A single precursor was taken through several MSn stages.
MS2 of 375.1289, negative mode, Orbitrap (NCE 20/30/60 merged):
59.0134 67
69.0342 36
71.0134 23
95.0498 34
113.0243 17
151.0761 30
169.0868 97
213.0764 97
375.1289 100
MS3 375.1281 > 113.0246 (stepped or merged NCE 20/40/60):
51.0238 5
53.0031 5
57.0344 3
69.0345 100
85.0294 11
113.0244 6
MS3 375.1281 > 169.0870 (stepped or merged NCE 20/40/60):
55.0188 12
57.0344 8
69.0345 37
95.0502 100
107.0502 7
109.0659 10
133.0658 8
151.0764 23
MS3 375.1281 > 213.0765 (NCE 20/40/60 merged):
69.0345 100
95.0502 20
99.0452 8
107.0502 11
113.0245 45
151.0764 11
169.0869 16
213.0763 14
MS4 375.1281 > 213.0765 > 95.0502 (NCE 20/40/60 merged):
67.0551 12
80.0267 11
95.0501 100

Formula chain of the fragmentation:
C16H23O10- -(C11H18O7)-> C5H5O3-
C16H23O10- -(C7H10O7)-> C9H13O3-
C16H23O10- -(C6H10O5)-> C10H13O5- -(C4H6O4)-> C6H7O-
1. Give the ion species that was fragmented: [M-H]-
2. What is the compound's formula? C16H24O10
3. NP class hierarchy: Terpenoids; Monoterpenoids; Iridoids monoterpenoids
4. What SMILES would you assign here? CC1C(O)CC2C(C(=O)O)=COC(OC3OC(CO)C(O)C(O)C3O)C21
5. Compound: 8-Epiloganic acid
